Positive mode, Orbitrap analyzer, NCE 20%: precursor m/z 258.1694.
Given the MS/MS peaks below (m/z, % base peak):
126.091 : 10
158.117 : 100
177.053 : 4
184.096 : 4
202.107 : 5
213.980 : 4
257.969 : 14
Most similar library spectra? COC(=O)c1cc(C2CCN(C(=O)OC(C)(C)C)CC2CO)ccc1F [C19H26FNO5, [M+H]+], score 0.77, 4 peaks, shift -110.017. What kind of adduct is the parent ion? [M+H]+. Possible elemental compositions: C13H23NO4 (-2.3 ppm), C14H24FNS (+3.0 ppm). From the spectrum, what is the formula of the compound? C13H23NO4. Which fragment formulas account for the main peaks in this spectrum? 202.107 C9H16NO4+; 184.096 C9H14NO3+; 158.117 C8H16NO2+; 126.091 C7H12NO+. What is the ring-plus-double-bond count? 3.
